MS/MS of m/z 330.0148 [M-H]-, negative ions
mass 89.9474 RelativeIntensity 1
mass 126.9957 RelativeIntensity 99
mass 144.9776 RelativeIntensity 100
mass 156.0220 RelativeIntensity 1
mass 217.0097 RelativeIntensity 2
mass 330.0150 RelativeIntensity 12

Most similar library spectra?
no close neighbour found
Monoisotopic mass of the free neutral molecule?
331.0216
What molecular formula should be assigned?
C12H14ClN3O2S2
Which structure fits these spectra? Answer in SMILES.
CNc1nnc(SCC(O)COc2ccc(Cl)cc2)s1
Which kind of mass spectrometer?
Bruker timsTOF Pro 2
Collision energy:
20/40/60 eV combined
CCS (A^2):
173.9
